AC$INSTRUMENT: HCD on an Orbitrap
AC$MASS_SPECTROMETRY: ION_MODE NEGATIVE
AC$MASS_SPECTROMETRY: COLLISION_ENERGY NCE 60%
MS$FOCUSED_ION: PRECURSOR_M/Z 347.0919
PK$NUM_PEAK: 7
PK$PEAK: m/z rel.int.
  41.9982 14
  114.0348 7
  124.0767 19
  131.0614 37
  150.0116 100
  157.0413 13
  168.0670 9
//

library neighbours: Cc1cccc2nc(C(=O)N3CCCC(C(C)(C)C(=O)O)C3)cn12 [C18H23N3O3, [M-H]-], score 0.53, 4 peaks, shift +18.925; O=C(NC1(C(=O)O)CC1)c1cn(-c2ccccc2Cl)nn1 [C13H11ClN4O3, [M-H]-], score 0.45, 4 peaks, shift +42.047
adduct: [M-H]-
candidate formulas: C12H26FO4PS2 (-0.7 ppm), C16H17ClN4O3 (+0.7 ppm), C19H18F2O2S (-1.1 ppm), C14H21FN2O3S2 (+4.1 ppm); 52 CHNOPSFCl formulas within 5 ppm
formula: C16H17ClN4O3
diagnostic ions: 41.9982 = cyanate
smiles: O=C(NC1CCC(C(=O)O)CC1)c1cnnn1-c1ccccc1Cl
